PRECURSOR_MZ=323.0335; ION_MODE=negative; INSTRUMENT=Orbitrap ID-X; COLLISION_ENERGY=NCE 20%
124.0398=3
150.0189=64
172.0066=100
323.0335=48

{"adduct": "[M-H]-", "neutral_mass": "324.0416", "formula": "C13H12N2O6S", "fragments": "172.0066 C6H6NO3S-; 150.0189 C7H4NO3-; 124.0398 C6H6NO2-", "rdbe": "9", "smiles": "COc1cncc(S(=O)(=O)Nc2ccc(C(=O)O)cc2O)c1"}
